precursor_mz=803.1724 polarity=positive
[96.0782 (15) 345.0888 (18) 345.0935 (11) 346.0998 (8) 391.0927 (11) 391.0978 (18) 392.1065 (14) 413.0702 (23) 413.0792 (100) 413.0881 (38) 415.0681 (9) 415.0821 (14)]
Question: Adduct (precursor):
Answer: [2M+Na]+
Question: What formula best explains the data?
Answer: C15H22N2O6S2
Question: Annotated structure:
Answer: O=S(=O)(c1ccc(S(=O)(=O)N2CC(C)CC(C(=O)O)C2)cc1)N(C)C
Question: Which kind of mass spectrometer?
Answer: Bruker timsTOF Pro 2
Question: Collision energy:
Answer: 20/40/60 eV combined
Question: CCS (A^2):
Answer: 287.1
